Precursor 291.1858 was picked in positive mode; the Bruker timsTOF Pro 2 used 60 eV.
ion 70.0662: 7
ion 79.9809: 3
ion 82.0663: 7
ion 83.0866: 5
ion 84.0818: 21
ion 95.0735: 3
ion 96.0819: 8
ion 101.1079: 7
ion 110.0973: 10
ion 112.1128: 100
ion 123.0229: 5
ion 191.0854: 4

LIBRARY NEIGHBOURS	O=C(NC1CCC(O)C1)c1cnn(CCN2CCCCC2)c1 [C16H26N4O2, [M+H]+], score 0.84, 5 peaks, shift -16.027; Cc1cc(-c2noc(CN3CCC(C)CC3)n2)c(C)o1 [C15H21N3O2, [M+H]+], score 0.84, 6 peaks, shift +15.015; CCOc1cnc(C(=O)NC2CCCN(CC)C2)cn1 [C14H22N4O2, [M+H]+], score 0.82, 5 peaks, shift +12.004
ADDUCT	[M+H]+
NEUTRAL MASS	290.1776
CANDIDATE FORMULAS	C12H23F5N2 (+1.3 ppm), C12H26N4O2S (+3.0 ppm), C14H27ClN2O2 (+8.3 ppm), C15H28FO2P (-8.9 ppm), C16H28ClFO (-9.5 ppm); 12 CHNOPSFCl formulas within 10 ppm
FORMULA	C12H26N4O2S
SMILES	CN1CCN(CC2(C)CCN(S(N)(=O)=O)CC2)CC1
